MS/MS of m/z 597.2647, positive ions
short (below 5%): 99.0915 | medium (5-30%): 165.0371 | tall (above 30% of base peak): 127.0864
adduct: [M+H]+
formula: C33H36N6O3S
fragments: 165.0371 C9H9OS+, 127.0864 C6H11N2O+, 99.0915 C5H11N2+
smiles: Cc1c(NC(=O)c2cc3c(s2)CCCC3)cccc1-c1cn(C)c(=O)c(Nc2ccc(C3C(=O)N(C)CCN3C)cc2)n1
instrument: Orbitrap ID-X
collision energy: NCE 30
